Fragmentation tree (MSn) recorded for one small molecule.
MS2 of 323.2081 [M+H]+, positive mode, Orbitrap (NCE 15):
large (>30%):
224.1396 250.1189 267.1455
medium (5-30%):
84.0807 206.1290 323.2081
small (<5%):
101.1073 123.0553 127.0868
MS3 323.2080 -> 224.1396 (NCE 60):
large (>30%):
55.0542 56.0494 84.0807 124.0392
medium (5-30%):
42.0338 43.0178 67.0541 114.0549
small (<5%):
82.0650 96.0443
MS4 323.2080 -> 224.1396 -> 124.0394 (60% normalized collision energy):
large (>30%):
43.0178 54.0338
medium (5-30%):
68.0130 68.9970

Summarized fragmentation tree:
C16H27N4O3+ -(C5H9NO)-> C11H18N3O2+ -(C5H12N2)-> C6H6NO2+
Which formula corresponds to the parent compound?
C16H26N4O3
SMILES:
N1(C(=O)NC(C)(C)C)CCC(NC(=O)Cc2cc(C)on2)CC1
